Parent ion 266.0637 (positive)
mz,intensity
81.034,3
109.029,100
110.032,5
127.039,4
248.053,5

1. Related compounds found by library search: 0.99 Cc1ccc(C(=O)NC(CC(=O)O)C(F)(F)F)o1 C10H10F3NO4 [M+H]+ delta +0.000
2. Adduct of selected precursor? [M+H]+
3. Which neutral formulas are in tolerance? C10H10F3NO4 (+0.9 ppm), C7H11F4NO5 (-3.4 ppm), C8H15N3O3S2 (+3.5 ppm), C10H14Cl2FN3 (+5.8 ppm); 28 CHNOPSFCl formulas within 10 ppm
4. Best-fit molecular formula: C10H10F3NO4
5. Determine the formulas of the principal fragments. 248.053 C10H9F3NO3+; 109.029 C6H5O2+
6. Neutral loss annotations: H2O (water) to 248.053
7. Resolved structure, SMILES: Cc1ccoc1C(=O)NC(CC(=O)O)C(F)(F)F
8. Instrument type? Bruker timsTOF Pro 2
9. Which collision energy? 20/40/60 eV combined
10. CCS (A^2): 148.7
